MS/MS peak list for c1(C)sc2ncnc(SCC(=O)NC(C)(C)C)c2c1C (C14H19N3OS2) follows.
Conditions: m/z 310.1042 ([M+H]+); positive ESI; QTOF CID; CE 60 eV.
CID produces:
big peaks (> 30 %) at m/z 163.033.
mid-size peaks (5–30 %) at m/z 136.022	148.009	165.029	209.020.
small peaks (≤ 5 %) at m/z 92.049	93.057	109.011	129.045	130.053	135.002	161.017	168.991	175.033	176.040.
CCS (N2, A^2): 174.1
